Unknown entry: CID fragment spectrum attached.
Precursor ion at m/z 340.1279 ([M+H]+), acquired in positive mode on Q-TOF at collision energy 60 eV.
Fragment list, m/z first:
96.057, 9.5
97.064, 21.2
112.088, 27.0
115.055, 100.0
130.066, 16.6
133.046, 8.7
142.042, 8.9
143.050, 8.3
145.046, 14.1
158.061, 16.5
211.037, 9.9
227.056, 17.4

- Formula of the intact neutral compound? C16H16F3N3O2
- Structure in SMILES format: CN(C(=O)C1CC1c1ccc(OC(F)(F)F)cc1)c1ccnn1C
- Any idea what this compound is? N-methyl-N-(1-methyl-1H-pyrazol-5-yl)-2-[4-(trifluoromethoxy)phenyl]cyclopropane-1-carboxamide
